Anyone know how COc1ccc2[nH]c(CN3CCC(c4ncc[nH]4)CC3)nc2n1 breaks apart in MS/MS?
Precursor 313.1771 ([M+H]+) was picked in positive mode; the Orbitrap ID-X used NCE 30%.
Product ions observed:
>30%: 152.118 [C8H14N3+], 162.066 [C8H8N3O+], 164.118 [C9H14N3+]
5-30%: 96.081 [C6H10N+]
<5%: 150.066 [C7H8N3O+], 313.177 [C16H21N6O+]
